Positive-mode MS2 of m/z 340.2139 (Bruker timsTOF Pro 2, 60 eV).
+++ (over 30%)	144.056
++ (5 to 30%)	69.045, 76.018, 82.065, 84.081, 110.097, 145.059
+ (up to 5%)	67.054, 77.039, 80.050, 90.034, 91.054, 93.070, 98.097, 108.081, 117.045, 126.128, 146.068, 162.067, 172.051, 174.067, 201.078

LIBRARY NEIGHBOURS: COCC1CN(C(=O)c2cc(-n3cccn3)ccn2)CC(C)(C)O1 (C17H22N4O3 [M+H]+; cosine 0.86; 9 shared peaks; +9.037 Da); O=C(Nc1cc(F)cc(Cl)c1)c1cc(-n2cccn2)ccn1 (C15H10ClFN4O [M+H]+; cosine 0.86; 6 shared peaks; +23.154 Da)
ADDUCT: [M+H]+
FORMULA: C19H25N5O
FRAGMENTS: 144.056 C8H6N3+, 110.097 C7H12N+, 76.018 C5H2N+
SMILES: CC(C)N1C2CCC1CN(C(=O)c1cc(-n3cccn3)ccn1)CC2
NAME: 9-(propan-2-yl)-3-[4-(1H-pyrazol-1-yl)pyridine-2-carbonyl]-3,9-diazabicyclo[4.2.1]nonane
